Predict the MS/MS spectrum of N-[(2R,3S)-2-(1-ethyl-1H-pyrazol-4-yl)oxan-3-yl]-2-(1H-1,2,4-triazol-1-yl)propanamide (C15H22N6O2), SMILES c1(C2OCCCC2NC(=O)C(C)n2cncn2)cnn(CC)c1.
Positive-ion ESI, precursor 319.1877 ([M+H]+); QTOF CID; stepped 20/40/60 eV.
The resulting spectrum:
TALL [30-100%] | 179.119 [C10H15N2O+]
MEDIUM [5-30%] | 109.076 [C6H9N2+]; 151.087 [C8H11N2O+]; 81.045 [C4H5N2+]; 123.092 [C7H11N2+]; 319.188 [C15H23N6O2+]; 223.120 [C10H15N4O2+]
SHORT [0-5%] | 97.077 [C5H9N2+]
CCS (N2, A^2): 171.0
